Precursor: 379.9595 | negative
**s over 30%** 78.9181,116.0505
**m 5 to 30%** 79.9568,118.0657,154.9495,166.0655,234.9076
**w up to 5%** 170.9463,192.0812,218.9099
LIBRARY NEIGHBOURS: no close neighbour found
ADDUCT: [M-H]-
FORMULA: C15H12BrNO4S
FRAGMENTS: 218.9099 C6H4BrO2S-; 154.9495 C6H4Br-; 118.0657 C8H8N-; 116.0505 C8H6N-; 79.9568 O3S-; 78.9181 Br-
SMILES: O=C(O)c1cccc2c1N(S(=O)(=O)c1ccc(Br)cc1)CC2
INSTRUMENT: Bruker timsTOF Pro 2
COLLISION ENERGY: 60 eV
CCS: 185.2
